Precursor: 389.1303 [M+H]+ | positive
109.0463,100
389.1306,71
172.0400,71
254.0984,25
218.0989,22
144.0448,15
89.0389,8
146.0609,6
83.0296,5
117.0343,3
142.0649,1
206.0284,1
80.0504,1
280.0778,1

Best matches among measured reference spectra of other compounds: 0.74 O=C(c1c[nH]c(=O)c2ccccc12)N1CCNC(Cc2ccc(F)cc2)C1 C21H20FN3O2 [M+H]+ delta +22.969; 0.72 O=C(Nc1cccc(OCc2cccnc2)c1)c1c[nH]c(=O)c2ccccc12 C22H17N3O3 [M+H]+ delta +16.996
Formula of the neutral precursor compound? C23H17FN2O3
Annotated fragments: 218.0989 C13H13FNO+, 144.0448 C9H6NO+, 109.0463 C7H6F+, 89.0389 C7H5+
What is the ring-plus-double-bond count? 16
Proposed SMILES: O=C(Nc1cccc(OCc2cccc(F)c2)c1)c1c[nH]c(=O)c2ccccc12
Which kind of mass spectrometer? Bruker timsTOF Pro 2
CE: stepped 20/40/60 eV
CCS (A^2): 182.2
